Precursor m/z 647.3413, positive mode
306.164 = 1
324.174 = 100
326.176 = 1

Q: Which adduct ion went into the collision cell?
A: [2M+H]+
Q: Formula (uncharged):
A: C16H25N3O2S
Q: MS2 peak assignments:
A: 324.174 C16H26N3O2S+
Q: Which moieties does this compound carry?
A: amide; pyrazole
Q: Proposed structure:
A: CC1CN(C(=O)c2cnn(CC3CCCC3)c2)CCS(=O)C1
Q: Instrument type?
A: Bruker timsTOF Pro 2
Q: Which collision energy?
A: 20 eV
Q: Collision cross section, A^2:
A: 246.8
